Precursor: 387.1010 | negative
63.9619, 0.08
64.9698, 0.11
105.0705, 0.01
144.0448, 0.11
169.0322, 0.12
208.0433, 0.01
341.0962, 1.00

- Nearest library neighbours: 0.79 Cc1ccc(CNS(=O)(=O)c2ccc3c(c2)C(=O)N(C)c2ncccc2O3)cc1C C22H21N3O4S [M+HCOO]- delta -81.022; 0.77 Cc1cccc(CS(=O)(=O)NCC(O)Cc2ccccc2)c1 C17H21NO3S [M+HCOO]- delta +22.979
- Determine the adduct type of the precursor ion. [M+HCOO]-
- Suggest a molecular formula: C18H18N2O3S
- Substructure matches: sulfonamide, benzene ring, pyridine, furan
- Any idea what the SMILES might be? Cc1ccc(S(=O)(=O)NCc2cncc(-c3ccco3)c2)cc1C
- Which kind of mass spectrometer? Orbitrap ID-X, MSn scans merged into one pseudo-MS2
- Which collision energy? stepped or merged NCE 15/20/40/60
